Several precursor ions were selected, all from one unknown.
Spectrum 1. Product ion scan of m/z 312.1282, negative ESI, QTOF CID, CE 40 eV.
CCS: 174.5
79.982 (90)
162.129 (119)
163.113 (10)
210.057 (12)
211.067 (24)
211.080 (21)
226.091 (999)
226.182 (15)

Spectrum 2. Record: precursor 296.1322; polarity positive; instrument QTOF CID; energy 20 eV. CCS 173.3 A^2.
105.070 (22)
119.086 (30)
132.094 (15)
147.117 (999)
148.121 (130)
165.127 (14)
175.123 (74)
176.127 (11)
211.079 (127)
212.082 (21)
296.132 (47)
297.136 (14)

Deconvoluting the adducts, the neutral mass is 313.1355 from 312.1282 as [M-H]-; 313.1355 from 296.1322 as [M+H-H2O]+.
1. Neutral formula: C15H23NO4S
2. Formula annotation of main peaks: from the [M-H]- precursor, 226.091 C11H16NO2S-; 79.982 H2NO2S-
3. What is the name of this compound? 4-(5-tert-butyl-2-methylbenzenesulfonamido)butanoic acid
4. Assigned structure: Cc1ccc(C(C)(C)C)cc1S(=O)(=O)NCCCC(=O)O
